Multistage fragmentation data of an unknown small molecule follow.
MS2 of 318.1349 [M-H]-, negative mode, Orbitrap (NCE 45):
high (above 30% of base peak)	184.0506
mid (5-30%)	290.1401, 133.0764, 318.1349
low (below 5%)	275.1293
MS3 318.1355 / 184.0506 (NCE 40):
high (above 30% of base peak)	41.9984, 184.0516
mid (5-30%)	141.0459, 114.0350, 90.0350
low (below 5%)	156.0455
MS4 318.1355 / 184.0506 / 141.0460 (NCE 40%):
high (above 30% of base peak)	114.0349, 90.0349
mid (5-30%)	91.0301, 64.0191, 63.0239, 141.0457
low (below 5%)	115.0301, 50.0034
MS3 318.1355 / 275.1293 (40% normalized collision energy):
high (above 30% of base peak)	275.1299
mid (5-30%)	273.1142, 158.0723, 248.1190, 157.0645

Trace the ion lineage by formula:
C18H16N5O-, minus C8H10N2 gives C10H6N3O-, minus CHNO gives C9H5N2-
C18H16N5O-, minus CHNO gives C17H15N4-
Candidate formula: C18H17N5O. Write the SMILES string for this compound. O=C(Nc1cccc(-c2ccn[nH]2)c1)c1ncnc2c1CCCC2.
